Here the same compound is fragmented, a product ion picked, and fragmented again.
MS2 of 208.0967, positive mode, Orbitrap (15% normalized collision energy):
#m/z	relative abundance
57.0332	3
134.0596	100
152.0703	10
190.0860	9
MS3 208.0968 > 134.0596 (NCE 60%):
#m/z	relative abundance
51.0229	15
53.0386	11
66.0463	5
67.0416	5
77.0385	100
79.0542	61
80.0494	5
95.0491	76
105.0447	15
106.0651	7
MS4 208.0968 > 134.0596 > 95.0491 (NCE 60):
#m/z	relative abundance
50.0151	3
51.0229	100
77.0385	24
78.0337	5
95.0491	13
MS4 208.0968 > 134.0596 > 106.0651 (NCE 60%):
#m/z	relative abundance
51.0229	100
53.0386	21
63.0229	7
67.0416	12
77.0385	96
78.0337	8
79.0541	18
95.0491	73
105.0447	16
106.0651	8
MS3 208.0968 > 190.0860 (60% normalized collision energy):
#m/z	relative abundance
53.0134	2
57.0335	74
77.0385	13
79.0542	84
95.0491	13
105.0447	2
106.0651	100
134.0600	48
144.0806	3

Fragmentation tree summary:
C11H14NO3+ -(C3H6O2)-> C8H8NO+ -(C2HN)-> C6H7O+
C11H14NO3+ -(C3H6O2)-> C8H8NO+ -(CO)-> C7H8N+
C11H14NO3+ -(H2O)-> C11H12NO2+
adduct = [M+H]+
formula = C11H13NO3
smiles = CCC(=O)Nc1c(C)cccc1C(=O)O
